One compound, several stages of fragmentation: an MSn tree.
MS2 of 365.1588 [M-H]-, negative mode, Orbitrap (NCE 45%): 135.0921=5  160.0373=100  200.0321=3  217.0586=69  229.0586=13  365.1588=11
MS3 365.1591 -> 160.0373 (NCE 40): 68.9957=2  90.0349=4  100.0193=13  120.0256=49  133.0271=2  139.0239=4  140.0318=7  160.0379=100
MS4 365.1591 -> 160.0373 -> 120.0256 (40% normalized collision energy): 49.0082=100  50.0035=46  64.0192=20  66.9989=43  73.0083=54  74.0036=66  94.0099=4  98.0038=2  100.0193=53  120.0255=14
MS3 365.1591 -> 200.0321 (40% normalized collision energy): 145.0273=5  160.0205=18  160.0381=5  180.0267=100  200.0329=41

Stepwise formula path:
C18H20F3N4O- -(C11H15N3O)-> C7H5F3N- -(F2H2)-> C7H3FN-
- From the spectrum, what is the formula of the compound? C18H21F3N4O
- In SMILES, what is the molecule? Cn1nccc1C1CCCN(CC(=O)Nc2cccc(C(F)(F)F)c2)C1
